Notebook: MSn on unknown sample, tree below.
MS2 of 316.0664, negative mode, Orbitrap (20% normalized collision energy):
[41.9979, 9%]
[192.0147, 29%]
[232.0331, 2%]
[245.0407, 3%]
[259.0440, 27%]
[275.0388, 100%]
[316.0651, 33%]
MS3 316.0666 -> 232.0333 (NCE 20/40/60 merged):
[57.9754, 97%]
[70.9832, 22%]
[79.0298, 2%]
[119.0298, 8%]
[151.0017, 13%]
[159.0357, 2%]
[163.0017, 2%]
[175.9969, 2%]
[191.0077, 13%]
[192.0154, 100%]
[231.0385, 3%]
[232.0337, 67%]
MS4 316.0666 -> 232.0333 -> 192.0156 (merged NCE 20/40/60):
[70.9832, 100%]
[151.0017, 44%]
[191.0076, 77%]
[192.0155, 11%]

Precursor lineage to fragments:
C14H11FN5OS- -(C3H4N2O)-> C11H7FN3S- -(C2H2N)-> C9H5FN2S-
{"adduct": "[M-H]-", "formula": "C14H12FN5OS", "class": "Azoles / Thiazoles", "smiles": "c1(NN=C(C)c2nonc2C)nc(-c2ccc(F)cc2)cs1"}
